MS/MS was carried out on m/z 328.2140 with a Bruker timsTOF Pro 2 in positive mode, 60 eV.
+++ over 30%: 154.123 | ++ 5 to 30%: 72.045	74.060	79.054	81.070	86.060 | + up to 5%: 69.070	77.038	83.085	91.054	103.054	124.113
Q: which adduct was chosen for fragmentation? [M+H]+
Molecular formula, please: C18H25N5O
Proposed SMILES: Cc1cccc(C)c1-n1nnnc1CN1CCOC2CCCCC21
So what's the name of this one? 4-{[1-(2,6-dimethylphenyl)-1H-1,2,3,4-tetrazol-5-yl]methyl}-octahydro-2H-1,4-benzoxazine
